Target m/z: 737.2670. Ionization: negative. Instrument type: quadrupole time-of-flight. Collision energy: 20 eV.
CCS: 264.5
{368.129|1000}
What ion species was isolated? [2M-H]-
Composition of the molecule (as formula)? C16H23N3O5S
